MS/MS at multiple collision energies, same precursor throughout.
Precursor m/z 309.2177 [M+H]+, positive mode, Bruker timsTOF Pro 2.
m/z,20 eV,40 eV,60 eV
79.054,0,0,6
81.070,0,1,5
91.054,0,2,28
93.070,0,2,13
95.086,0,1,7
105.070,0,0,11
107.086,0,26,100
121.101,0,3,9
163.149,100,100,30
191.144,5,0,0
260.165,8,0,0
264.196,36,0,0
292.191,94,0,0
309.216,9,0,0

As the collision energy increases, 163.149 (C12H19+) gives way to 107.086 (C8H11+) as the dominant ion.
Q: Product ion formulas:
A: 292.191 C17H26NO3+, 264.196 C16H26NO2+, 163.149 C12H19+, 107.086 C8H11+
Q: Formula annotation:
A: C17H28N2O3
Q: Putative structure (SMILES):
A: COCC(NC(=O)C12CC3CC(C)(CC(C)(C3)C1)C2)C(N)=O
